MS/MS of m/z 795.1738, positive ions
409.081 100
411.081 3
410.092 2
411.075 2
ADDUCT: [2M+Na]+
FORMULA: C17H17F3N2O3S
PRECURSOR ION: C34H34F6N4NaO6S2+
INSTRUMENT: Bruker timsTOF Pro 2
COLLISION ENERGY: 40 eV
CCS: 260.8
